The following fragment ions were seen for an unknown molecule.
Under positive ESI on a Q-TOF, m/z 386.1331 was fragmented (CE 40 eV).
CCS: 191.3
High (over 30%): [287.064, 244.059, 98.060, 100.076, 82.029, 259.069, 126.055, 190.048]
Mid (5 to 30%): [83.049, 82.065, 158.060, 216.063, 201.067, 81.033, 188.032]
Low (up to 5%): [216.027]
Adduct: [M+H]+
Formula: C17H18F3N3O4
Smiles: O=C1C(NC(=O)N2CC3CC2CO3)CCN1c1cccc(OC(F)(F)F)c1
